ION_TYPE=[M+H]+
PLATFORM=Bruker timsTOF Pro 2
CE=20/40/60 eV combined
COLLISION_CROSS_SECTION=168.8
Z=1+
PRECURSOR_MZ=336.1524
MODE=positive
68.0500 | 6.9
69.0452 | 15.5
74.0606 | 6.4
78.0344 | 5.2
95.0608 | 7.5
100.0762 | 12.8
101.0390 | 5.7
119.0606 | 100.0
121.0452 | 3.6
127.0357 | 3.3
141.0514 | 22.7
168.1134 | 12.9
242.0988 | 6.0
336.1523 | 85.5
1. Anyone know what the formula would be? C17H19F2N3O2
2. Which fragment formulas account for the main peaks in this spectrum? 141.0514 C8H7F2+; 119.0606 C7H7N2+; 69.0452 C3H5N2+
3. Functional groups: amide; methoxy; benzene ring; pyrrolidine; imidazole; aryl fluoride
4. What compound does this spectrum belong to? 3-(2,3-difluorophenyl)-1-[(2S,4R)-2-(1H-imidazol-2-yl)-4-methoxypyrrolidin-1-yl]propan-1-one
5. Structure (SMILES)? O(C)C1CC(c2ncc[nH]2)N(C(=O)CCc2cccc(F)c2F)C1
